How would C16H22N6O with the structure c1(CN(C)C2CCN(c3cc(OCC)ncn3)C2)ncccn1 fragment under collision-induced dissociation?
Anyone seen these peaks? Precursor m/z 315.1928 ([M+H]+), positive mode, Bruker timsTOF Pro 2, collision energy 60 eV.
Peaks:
68.0130 42
70.0649 100
81.0447 36
92.0493 41
95.0240 61
120.0447 71
123.0554 29
164.0818 76
Collision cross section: 174.5
